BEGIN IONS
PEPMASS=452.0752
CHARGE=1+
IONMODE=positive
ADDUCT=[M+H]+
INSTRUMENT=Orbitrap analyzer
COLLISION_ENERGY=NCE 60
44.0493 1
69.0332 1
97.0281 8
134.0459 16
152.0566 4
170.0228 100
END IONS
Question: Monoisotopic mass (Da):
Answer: 451.0677
Question: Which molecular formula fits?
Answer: C13H18ClN7O7S
Question: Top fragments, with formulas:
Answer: 170.0228 C5H5ClN5+; 134.0459 C5H4N5+; 97.0281 C5H5O2+
Question: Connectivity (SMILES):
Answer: CC(N)C(=O)NS(=O)(=O)OCC1OC(n2cnc3c(N)nc(Cl)nc32)C(O)C1O
Question: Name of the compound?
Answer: Ascamycin
Question: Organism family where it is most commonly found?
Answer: Streptomycetaceae
